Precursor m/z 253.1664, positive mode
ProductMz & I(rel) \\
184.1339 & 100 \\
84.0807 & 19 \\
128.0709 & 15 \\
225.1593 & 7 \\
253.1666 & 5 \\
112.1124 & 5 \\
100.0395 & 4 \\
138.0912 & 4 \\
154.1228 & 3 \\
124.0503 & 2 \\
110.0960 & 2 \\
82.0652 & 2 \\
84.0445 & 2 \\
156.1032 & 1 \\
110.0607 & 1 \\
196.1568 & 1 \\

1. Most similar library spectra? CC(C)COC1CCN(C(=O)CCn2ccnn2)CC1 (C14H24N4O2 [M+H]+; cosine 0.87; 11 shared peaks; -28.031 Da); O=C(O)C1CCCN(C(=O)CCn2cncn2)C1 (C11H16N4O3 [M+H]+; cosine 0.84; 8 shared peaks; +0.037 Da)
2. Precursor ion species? [M+H]+
3. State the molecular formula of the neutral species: C12H20N4O2
4. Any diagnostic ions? 84.0807 = tetrahydropyridinium (piperidine type)
5. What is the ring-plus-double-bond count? 5
6. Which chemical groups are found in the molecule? amide, piperidine
7. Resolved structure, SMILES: CCOC1CCN(C(=O)CCn2ccnn2)CC1
8. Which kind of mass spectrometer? Bruker timsTOF Pro 2
9. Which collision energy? stepped 20/40/60 eV
10. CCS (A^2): 162.5
